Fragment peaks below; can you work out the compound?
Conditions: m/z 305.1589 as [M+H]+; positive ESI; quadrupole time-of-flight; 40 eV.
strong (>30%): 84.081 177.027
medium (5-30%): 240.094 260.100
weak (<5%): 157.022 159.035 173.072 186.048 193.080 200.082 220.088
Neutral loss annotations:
C2H7N (dimethylamine or ethylamine) to 260.100
Identify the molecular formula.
C13H19F3N4O
Which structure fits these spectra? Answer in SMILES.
c1(C(=O)N2CCCC(N(C)C)C2)c(C(F)(F)F)n[nH]c1C
